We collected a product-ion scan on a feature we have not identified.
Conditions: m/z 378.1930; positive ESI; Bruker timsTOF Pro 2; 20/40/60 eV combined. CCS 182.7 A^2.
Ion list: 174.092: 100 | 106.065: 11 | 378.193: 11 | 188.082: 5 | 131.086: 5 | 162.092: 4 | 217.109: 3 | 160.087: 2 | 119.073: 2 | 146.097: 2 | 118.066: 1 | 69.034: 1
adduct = [M+H]+
formula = C21H23N5O2
smiles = Cc1nc2c(cc1C(=O)NCc1ccc(N3CCCC3=O)cc1)c(C)nn2C
